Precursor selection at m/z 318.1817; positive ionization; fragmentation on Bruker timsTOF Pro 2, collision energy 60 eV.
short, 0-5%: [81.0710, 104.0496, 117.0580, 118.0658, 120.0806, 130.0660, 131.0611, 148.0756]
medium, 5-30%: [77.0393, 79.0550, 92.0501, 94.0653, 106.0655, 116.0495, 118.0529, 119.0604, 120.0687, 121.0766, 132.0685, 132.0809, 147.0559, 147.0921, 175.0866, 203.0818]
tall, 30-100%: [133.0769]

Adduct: [M+H]+
Formula: C17H23N3O3
Groups: amide, lactam, alcohol, aniline nitrogen, benzene ring
Smiles: CN1CCC(=O)Nc2cc(C(=O)NCC3CCCC3O)ccc21
